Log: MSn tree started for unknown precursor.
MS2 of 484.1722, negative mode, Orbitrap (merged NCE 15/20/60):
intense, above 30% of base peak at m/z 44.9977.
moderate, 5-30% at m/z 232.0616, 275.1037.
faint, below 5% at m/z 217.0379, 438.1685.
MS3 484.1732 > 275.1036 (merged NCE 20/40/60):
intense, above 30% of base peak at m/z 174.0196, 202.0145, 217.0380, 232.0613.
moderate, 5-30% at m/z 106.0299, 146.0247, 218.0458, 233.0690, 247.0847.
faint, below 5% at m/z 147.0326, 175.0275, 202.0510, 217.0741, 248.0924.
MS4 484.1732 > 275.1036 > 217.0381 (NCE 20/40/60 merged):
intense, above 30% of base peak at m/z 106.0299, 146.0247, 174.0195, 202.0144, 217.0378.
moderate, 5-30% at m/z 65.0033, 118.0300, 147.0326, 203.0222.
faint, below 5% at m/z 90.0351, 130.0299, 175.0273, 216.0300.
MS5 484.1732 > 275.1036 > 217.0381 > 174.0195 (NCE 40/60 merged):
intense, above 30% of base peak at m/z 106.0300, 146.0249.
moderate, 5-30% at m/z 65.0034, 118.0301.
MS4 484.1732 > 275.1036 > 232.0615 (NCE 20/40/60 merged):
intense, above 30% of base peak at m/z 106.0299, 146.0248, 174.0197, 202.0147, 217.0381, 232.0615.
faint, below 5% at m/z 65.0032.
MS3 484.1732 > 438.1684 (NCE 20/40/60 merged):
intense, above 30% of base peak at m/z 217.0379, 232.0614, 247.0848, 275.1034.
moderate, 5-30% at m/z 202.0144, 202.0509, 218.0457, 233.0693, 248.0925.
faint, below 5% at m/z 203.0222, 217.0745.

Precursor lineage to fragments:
C24H26N3O8- -(C10H11NO4)-> C14H15N2O4- -(C2H5N)-> C12H10NO4-
C24H26N3O8- -(CH2O2)-> C23H24N3O6-
Give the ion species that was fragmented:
[M+HCOO]-
What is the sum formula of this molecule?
C23H25N3O6
SMILES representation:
COc1cccc(CNC(=O)Cn2nc(-c3cc(OC)c(OC)c(OC)c3)ccc2=O)c1
